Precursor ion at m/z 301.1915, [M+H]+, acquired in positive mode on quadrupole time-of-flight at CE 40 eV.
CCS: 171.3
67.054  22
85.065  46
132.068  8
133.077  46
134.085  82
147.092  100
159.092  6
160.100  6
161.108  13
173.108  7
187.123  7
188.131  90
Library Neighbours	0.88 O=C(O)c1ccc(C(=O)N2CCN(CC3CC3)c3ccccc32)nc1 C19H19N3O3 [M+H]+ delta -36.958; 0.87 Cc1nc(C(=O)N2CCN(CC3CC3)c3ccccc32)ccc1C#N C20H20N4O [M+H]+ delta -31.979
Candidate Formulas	C9H26FN6O2P (+1.1 ppm), C18H24N2O2 (+1.5 ppm), C12H26F2N2O4 (-6.1 ppm), C15H28N2O2S (-9.7 ppm); 17 CHNOPSFCl formulas within 10 ppm
Formula	C18H24N2O2
Fragments	188.131 C12H16N2+; 147.092 C9H11N2+; 134.085 C8H10N2+; 133.077 C8H9N2+; 85.065 C5H9O+
Smiles	O=C(C1CCOCC1)N1CCN(CC2CC2)c2ccccc21
